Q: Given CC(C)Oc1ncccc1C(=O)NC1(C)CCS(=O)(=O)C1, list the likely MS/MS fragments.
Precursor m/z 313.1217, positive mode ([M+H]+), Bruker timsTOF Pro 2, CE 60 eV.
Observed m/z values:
66.035 -- 0.06, 93.046 -- 0.06, 94.029 -- 0.70, 103.030 -- 0.02, 112.040 -- 0.04, 121.040 -- 0.09, 122.024 -- 1.00
